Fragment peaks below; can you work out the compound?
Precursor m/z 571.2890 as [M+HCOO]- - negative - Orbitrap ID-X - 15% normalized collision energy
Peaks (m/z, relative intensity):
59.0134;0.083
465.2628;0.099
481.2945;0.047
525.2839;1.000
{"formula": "C31H42O7", "smiles": "CC(=O)OC1CC2(C)C(CCC3C4(C)C=CC(=O)C(C)C4C(O)C(=O)C32C)C1=C(CCC=C(C)C)C(=O)O", "name": "Helvolinic acid", "reported_from": "Chaetomidium setosum, Cephalosporium caerulens"}
